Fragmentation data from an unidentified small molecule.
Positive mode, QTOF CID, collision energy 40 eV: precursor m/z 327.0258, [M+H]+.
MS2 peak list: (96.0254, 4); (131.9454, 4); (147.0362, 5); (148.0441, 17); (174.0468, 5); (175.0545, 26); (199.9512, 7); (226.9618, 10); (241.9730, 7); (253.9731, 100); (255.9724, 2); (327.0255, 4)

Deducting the [M+H]+ adduct from the precursor gives 327.0258 - 1.0073 = 326.0185 Da.
Allowing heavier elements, C12H12BrFN4O fits at +2.1 ppm (RDBE 8).
Annotated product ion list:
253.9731 C9H6BrFN3+, loss of C3H7NO
241.9730 C8H6BrFN3+, loss of C4H7NO
174.0468 C9H5FN3+, loss of C3H8BrNO
147.0362 C8H4FN2+, loss of C4H9BrN2O
96.0254 C5H3FN+, loss of C7H10BrN3O
Here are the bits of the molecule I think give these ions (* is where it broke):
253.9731 *Cn1cc(Br)c(-c2ccc(F)cn2)n1
241.9730 *n1cc(Br)c(-c2ccc(F)cn2)n1
174.0468 *Cn1cc(*)c(-c2ccc(F)cn2)n1
96.0254 *c1ccc(F)cn1
Answer: C12H12BrFN4O, CCNC(=O)Cn1cc(Br)c(-c2ccc(F)cn2)n1
